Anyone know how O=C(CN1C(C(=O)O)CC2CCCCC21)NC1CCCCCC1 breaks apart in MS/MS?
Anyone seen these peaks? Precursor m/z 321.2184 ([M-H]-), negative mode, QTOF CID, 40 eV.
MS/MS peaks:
#mz	rel_int
277.228	1.000
321.218	0.673
180.103	0.277
164.108	0.129
303.207	0.111
169.135	0.109
181.134	0.086
166.088	0.076
136.113	0.061
154.124	0.045
275.213	0.037
208.097	0.025
